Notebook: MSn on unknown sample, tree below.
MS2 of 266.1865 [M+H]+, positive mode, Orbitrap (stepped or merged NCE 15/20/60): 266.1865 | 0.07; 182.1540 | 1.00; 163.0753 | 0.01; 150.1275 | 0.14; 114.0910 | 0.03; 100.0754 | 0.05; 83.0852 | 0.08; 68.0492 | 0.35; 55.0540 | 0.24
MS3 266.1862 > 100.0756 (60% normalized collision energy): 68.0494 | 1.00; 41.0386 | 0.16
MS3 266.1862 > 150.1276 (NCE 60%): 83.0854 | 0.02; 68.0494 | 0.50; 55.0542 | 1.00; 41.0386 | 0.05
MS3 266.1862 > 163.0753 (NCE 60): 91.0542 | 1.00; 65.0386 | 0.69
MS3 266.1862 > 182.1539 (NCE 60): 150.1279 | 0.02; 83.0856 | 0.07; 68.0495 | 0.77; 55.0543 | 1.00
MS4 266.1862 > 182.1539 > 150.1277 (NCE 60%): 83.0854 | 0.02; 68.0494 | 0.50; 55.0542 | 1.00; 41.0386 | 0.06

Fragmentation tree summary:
C14H24N3O2+ -(C9H14N2O)-> C5H10NO+
C14H24N3O2+ -(C4H8N2O2)-> C10H16N+
C14H24N3O2+ -(C3H4N2O)-> C11H20NO+ -(CH4O)-> C10H16N+
What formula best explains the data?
C14H23N3O2
Output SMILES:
C1CCCC1CN1CC(OC)CC1c1nnc(C)o1
